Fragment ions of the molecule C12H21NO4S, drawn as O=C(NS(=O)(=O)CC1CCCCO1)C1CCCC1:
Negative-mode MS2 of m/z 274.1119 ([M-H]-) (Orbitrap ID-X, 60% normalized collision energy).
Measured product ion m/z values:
41.9981 <100>[CNO-] 63.9620 <7>[O2S-] 112.0763 <40>[C6H10NO-]
